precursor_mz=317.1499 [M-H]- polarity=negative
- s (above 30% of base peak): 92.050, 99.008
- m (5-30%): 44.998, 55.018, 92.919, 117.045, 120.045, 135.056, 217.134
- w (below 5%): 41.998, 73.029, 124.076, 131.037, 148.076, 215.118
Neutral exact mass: 318.1580
Which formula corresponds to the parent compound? C17H22N2O4
Top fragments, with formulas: 135.056 C7H7N2O-; 117.045 C7H5N2-; 99.008 C4H3O3-; 92.050 C6H6N-; 55.018 C3H3O-
Peaks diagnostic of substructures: 41.998 = cyanate
Functional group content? carboxylic acid; amide; benzene ring
Give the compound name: 4-[2-(1-azepanylcarbonyl)anilino]-4-oxobutanoic acid
Propose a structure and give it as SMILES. c1ccc(C(=O)N2CCCCCC2)c(NC(=O)CCC(=O)O)c1
Instrument: Orbitrap ID-X
Which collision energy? 60% (normalized)
